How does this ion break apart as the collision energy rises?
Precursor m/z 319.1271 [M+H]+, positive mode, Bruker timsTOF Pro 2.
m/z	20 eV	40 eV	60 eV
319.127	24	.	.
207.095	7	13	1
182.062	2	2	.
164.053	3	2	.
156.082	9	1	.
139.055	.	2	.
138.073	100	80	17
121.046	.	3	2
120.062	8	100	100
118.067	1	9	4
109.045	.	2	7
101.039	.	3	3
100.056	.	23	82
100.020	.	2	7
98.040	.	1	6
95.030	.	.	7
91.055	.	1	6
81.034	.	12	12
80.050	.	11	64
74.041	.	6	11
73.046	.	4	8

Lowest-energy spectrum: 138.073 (C5H10F2NO+) on top. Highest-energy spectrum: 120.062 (C5H8F2N+) on top.
1. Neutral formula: C14H17F3N2O3
2. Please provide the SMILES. O=C(NCCOc1ccccc1F)N1CC(F)(F)CC1CO
3. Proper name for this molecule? 4,4-difluoro-N-[2-(2-fluorophenoxy)ethyl]-2-(hydroxymethyl)pyrrolidine-1-carboxamide
